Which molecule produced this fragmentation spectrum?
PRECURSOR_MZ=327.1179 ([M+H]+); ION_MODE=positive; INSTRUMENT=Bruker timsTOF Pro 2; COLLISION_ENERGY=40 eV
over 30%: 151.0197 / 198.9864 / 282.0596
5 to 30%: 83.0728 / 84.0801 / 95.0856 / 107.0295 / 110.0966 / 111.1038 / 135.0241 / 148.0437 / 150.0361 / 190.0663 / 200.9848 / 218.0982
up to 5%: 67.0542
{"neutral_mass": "326.1100", "precursor_ion": "C15H20FN2O3S+", "fragments": "282.0596 C13H13FNO3S+, 198.9864 C8H4FO3S+, 135.0241 C8H4FO+, 110.0966 C7H12N+, 107.0295 C7H4F+", "diagnostic_ions": "84.0801 = tetrahydropyridinium (piperidine type)", "formula": "C15H19FN2O3S", "rdbe": "7", "groups": "primary amine; sulfonamide; benzene ring; piperidine; furan; aryl fluoride", "smiles": "NCCC1CCCCN1S(=O)(=O)c1cc2cc(F)ccc2o1"}
